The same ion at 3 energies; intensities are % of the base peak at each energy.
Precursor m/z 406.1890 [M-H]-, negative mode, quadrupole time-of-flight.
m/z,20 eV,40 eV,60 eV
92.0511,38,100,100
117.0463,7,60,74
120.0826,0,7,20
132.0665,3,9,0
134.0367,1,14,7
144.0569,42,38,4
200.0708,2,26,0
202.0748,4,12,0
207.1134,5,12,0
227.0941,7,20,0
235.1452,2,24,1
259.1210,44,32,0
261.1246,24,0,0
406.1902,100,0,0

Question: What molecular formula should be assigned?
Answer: C22H25N5O3
Question: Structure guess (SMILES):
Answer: COCCN(CC(=O)Nc1cccc(C)c1C)C(=O)c1cnn(-c2ccccc2)n1
